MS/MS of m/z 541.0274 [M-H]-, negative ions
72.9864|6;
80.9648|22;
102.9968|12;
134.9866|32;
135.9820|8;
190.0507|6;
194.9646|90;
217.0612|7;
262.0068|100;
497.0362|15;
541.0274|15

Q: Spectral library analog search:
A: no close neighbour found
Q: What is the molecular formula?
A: C18H18N6O8S3
Q: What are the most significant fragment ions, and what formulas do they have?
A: 497.0362 C17H17N6O6S3-, 194.9646 C2H3N4O3S2-, 190.0507 C10H8NO3-, 80.9648 HO3S-
Q: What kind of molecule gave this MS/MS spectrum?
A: Beta lactams
Q: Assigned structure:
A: N12C(=O)C(NC(=O)C(O)c3ccccc3)C1SCC(CSc1nnnn1CS(=O)(=O)O)=C2C(=O)O
Q: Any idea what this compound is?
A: Cefonicid
Q: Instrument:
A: Orbitrap ID-X
Q: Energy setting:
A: NCE 20%
